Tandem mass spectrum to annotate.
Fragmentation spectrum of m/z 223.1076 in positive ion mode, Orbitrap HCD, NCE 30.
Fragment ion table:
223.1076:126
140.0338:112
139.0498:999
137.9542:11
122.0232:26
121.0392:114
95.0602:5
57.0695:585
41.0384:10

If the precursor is [M+H]+, then M = 223.1076 - 1.0073 = 222.1003 Da.
The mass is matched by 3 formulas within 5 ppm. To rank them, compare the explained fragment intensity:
C11H14N2O3 -0.5 ppm, 99%
C9H16F2N2S +0.4 ppm, 38%
C6H15ClN6O +3.3 ppm, 32%
Since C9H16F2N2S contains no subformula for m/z 139.0498, and C11H14N2O3 yields C6H7N2O2+, the latter is preferred.
Taking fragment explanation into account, C11H14N2O3 ranks highest (-0.5 ppm; RDBE 6).
Observed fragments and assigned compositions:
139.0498 C6H7N2O2+, loss of C5H8O
121.0392 C6H5N2O+, loss of C5H10O2
57.0695 C4H9+, loss of C7H6N2O3; butyl cation
Portions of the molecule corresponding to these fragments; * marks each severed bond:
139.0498 *Nc1ccncc1C(=O)O
57.0695 *C(C)(C)C
Candidate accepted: CC(C)(C)C(=O)Nc1ccncc1C(=O)O, C11H14N2O3.
